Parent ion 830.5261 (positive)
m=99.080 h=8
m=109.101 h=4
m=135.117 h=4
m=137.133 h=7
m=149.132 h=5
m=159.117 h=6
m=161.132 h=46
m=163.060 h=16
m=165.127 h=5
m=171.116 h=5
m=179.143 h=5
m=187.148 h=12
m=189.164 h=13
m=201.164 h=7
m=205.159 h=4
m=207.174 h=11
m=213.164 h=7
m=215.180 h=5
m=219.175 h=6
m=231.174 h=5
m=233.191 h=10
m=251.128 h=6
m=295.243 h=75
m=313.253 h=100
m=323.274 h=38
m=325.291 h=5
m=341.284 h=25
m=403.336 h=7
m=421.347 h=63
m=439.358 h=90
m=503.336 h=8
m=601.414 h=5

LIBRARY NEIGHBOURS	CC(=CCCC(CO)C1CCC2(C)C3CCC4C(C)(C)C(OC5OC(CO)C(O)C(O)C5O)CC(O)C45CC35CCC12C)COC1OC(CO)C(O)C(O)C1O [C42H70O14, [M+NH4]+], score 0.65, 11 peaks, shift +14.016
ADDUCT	[M+NH4]+
NEUTRAL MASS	812.4922
FORMULA	C43H72O14
FRAGMENTS	439.358 C30H47O2+; 313.253 C22H33O+; 295.243 C22H31+
CLASS	Lipids and lipid-like molecules > Steroids and steroid derivatives > Steroidal glycosides
NAME	Karaviloside V
SMILES	C12=CC(OC)C3C(C)(CCC4(C)C(C(C)C(O)C(C=C(C)C)OC5OC(CO)C(O)C(O)C5O)CCC34C)C1CCC(OC1OC(CO)C(O)C(O)C1O)C2(C)C
INSTRUMENT	Orbitrap ID-X
COLLISION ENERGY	20% (normalized)
